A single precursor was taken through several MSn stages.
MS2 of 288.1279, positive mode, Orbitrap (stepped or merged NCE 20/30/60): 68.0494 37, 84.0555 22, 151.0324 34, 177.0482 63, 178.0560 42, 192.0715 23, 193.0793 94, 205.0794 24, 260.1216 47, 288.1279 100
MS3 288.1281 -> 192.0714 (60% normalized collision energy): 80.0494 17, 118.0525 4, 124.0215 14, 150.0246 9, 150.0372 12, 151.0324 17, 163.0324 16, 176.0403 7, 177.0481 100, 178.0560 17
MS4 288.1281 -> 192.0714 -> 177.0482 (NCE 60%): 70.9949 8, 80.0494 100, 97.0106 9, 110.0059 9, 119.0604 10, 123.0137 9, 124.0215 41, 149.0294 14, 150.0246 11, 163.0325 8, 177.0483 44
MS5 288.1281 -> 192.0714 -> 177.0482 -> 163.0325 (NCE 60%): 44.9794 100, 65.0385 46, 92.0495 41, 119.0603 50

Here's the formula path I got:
C14H18N5S+ -(C4H6N3)-> C10H12N2S+ -(CH3)-> C9H9N2S+ -(CH2)-> C8H7N2S+
Anyone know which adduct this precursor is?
[M+H]+
Assigned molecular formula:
C14H17N5S
Resolved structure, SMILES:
CC(C)c1nc2ccc(NCc3cnnn3C)cc2s1
